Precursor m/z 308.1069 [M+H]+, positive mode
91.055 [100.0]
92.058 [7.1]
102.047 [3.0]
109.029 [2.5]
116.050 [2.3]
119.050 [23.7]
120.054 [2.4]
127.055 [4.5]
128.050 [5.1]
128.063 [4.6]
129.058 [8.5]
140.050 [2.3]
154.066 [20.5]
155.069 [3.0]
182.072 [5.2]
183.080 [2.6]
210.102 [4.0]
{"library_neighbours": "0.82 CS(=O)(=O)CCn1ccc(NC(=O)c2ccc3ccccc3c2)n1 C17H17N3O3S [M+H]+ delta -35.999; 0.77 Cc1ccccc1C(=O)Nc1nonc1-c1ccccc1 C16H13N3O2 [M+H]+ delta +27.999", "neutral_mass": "307.0991", "formula": "C14H17N3O3S", "precursor_ion": "C14H18N3O3S+", "fragments": "210.102 C13H12N3+; 182.072 C11H8N3+; 119.050 C8H7O+; 102.047 C8H6+; 91.055 C7H7+", "smiles": "Cc1ccccc1C(=O)Nc1ccn(CCS(C)(=O)=O)n1", "name": "N-[1-(2-methanesulfonylethyl)-1H-pyrazol-3-yl]-2-methylbenzamide", "instrument": "Bruker timsTOF Pro 2", "collision_energy": "60 eV", "ccs": "171.6"}
